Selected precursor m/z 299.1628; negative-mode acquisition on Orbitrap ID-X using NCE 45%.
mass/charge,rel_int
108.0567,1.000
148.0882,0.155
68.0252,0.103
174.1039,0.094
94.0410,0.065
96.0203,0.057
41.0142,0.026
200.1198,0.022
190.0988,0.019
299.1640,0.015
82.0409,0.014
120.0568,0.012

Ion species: [M-H]-
Neutral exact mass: 300.1699
Identify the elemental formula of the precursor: C15H19N6O-
Annotate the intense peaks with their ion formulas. 174.1039 C10H12N3-; 148.0882 C8H10N3-; 108.0567 C5H6N3-; 96.0203 C3H2N3O-; 94.0410 C4H4N3-; 68.0252 C2H2N3-
What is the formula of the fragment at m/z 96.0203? C3H2N3O-
The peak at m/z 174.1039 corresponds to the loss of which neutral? C5H7N3O
Which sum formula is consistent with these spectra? C15H20N6O
Rings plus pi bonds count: 9
Can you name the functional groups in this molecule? pyrimidine
Can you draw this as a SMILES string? Cc1cc(NCC2CCC(c3ncn[nH]3)O2)nc(C2CC2)n1
